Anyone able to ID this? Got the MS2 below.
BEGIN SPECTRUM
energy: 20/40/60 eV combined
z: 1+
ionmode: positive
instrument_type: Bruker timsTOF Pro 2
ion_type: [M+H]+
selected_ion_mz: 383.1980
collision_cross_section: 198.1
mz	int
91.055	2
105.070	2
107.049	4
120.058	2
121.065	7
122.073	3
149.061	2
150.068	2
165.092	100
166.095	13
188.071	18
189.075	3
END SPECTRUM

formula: C22H26N2O4
groups: amide, lactam, methoxy, benzene ring
smiles: COc1cc(C)c(CN(C)C(=O)c2ccc3c(c2)CCCC(=O)N3)cc1OC
